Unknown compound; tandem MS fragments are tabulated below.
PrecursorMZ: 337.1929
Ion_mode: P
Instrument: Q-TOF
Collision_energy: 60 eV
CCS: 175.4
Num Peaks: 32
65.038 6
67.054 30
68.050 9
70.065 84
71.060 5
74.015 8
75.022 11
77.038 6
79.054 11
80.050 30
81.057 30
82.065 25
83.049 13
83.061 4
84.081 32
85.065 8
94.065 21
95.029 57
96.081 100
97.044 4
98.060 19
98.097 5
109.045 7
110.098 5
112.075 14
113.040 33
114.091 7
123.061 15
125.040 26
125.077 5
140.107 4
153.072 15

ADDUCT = [M+H]+
NEUTRAL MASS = 336.1849
PRECURSOR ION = C18H26FN2O3+
FRAGMENTS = 113.040 C6H6FO+, 96.081 C6H10N+, 95.029 C6H4F+, 84.081 C5H10N+, 81.057 C5H7N+, 80.050 C5H6N+, 70.065 C4H8N+, 67.054 C5H7+
FORMULA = C18H25FN2O3
RDBE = 7
GROUPS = amide, secondary amine, benzene ring, aryl fluoride
SMILES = CC(C)(Oc1ccc(F)cc1)C(=O)N1CC(NC2CCOCC2)C1
